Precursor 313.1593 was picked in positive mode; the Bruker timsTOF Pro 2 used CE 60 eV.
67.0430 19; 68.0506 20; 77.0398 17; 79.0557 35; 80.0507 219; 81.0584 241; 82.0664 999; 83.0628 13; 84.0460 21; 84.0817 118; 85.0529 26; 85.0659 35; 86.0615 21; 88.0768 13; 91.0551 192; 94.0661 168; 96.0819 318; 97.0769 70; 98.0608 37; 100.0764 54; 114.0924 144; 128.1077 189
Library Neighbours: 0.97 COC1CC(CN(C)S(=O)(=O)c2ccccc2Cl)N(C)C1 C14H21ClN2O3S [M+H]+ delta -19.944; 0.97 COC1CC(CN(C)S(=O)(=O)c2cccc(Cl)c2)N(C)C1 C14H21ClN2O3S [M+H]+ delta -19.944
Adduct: [M+H]+
Neutral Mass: 312.1508
Candidate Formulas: C14H29ClO3S (-1.8 ppm), C15H24N2O3S (+4.0 ppm), C14H26ClFO4 (+5.3 ppm), C10H22F2N6OS (-7.6 ppm); 36 CHNOPSFCl formulas within 10 ppm
Formula: C15H24N2O3S
Precursor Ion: C15H25N2O3S+
Fragments: 96.0819 C6H10N+, 82.0664 C5H8N+, 81.0584 C5H7N+
Rdbe: 5
Groups: methoxy, tertiary amine, sulfonamide, benzene ring, pyrrolidine
Smiles: COC1CC(CN(C)S(=O)(=O)c2cccc(C)c2)N(C)C1
